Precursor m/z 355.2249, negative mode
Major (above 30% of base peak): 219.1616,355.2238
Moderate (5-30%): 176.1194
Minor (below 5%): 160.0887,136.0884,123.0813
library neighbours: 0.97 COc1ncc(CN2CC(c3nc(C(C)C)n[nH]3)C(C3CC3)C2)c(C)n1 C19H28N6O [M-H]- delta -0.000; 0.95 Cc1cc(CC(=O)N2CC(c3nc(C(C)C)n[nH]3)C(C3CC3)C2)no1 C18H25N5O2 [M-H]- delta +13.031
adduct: [M-H]-
candidate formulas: C19H28N6O (-0.8 ppm), C18H32F4O2 (-4.7 ppm), C17H35F2O3P (+8.4 ppm); 28 CHNOPSFCl formulas within 10 ppm
formula: C19H28N6O
smiles: Cc1cc(C)n(CC(=O)N2CC(c3nc(C(C)C)n[nH]3)C(C3CC3)C2)n1
instrument: Bruker timsTOF Pro 2
collision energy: stepped 20/40/60 eV
ccs: 205.8
